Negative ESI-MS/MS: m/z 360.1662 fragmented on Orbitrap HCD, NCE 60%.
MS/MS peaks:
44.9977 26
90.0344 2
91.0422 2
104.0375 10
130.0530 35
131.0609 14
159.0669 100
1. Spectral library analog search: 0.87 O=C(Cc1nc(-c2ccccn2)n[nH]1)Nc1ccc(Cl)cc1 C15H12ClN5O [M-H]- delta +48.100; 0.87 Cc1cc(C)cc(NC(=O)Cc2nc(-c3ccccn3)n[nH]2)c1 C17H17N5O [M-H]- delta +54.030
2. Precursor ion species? [M+HCOO]-
3. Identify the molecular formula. C16H21N5O2
4. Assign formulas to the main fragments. 131.0609 C8H7N2-; 130.0530 C8H6N2-; 104.0375 C6H4N2-
5. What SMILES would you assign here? c1ccc(NC(=O)NCC2(CCOC)CC2)cc1-n1ccnn1
